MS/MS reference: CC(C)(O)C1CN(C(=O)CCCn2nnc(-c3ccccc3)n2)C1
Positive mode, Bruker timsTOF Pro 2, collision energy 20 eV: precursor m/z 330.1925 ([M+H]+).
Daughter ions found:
184.134:999[C10H18NO2+] 187.087:670 302.186:61 116.108:33[C6H14NO+] 166.123:22[C10H16NO+] 86.060:20[C4H8NO+]
Ion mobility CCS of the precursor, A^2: 184.9
